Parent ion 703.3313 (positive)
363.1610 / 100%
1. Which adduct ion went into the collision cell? [2M+Na]+
2. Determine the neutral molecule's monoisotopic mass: 340.1711
3. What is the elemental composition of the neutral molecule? C16H22F2N4O2
4. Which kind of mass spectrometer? Bruker timsTOF Pro 2
5. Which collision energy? 40 eV
6. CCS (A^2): 248.3
